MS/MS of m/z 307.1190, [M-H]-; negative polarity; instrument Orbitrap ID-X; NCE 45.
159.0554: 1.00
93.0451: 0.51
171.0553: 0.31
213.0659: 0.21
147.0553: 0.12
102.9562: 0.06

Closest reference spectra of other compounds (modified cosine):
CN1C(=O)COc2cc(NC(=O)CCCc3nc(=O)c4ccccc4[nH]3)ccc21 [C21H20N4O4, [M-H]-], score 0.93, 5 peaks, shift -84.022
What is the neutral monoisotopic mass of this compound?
308.1273
Formula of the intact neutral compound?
C17H16N4O2
Proposed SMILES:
c1cnccc1NC(=O)CCCc1nc(=O)c2ccccc2[nH]1
